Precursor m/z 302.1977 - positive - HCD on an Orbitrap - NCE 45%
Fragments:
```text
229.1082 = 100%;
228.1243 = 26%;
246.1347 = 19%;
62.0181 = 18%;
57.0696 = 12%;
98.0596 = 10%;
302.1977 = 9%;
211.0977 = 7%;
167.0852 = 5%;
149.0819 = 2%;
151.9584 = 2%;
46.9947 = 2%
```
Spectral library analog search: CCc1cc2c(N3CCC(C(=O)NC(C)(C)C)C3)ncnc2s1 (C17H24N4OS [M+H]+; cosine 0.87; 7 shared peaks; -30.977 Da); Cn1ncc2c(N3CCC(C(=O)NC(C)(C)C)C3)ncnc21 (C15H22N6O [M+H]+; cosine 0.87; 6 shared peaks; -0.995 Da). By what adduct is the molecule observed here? [M+H]+. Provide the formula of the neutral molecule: C16H23N5O. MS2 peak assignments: 246.1347 C12H16N5O+, 229.1082 C12H13N4O+, 228.1243 C12H14N5+, 211.0977 C12H11N4+, 98.0596 C5H8NO+, 57.0696 C4H9+. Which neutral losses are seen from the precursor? C4H8 (butene) to 246.1347. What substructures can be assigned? amide; pyridine; pyrrolidine; imidazole. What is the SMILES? Cn1c(N2CCC(C(=O)NC(C)(C)C)C2)nc2cccnc21.
